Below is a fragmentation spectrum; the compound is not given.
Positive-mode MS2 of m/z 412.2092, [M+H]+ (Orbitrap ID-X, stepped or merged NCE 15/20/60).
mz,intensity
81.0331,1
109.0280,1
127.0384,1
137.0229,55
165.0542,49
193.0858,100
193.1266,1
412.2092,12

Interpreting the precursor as [M+H]+ gives M = 412.2092 - 1.0073, i.e. 411.2019 Da.
Of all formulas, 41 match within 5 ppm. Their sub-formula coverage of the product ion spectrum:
C20H25N7O3 +0.1 ppm, 100%
C22H28F3NO3 -0.5 ppm, 100%
C14H31Cl2N9O -2.3 ppm, 100%
C17H26FN7O4 -2.7 ppm, 100%
C19H29N3O7 +3.3 ppm, 100%
Equally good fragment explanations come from C20H25N7O3 and C19H29N3O7. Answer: C20H25N7O3, with +0.1 ppm error and RDBE 12.
Proposed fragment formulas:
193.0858 C11H13O3+, loss of C9H13N7
165.0542 C9H9O3+, loss of C11H17N7
Which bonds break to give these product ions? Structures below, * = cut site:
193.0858 *C(=O)c1ccc(OCC)c(OCC)c1
This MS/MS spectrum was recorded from CCOc1ccc(C(=O)N2CCN(c3ncnc4c3nnn4C)CC2)cc1OCC, which has the formula C20H25N7O3.
